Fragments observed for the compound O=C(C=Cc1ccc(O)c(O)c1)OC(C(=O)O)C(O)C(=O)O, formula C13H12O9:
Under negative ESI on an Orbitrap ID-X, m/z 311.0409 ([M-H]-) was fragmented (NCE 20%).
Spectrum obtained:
mass=87.0084, abundance=3; mass=135.0450, abundance=8; mass=149.0089, abundance=95;
mass=179.0349, abundance=100
